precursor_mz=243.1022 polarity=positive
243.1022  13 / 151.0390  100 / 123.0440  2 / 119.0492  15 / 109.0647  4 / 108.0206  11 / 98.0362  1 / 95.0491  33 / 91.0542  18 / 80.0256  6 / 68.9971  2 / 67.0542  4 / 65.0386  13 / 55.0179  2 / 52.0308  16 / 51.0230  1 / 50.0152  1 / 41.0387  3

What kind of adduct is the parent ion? [M+H]+. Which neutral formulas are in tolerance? C8H14N6OS (-0.2 ppm), C9H20Cl2N2O (-1.4 ppm), C6H16FN4O3P (+2.1 ppm), C15H14O3 (+2.6 ppm), C13H16F2S (+3.5 ppm); 9 CHNOPSFCl formulas within 5 ppm. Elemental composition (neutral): C15H14O3. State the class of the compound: Benzenoids > Benzene and substituted derivatives > Benzophenones. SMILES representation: COc1ccc(C(=O)c2ccc(C)cc2)c(O)c1. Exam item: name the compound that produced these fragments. Mexenone. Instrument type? Orbitrap ID-X, MSn scans merged into one pseudo-MS2. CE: NCE 20/30/40/60 merged.
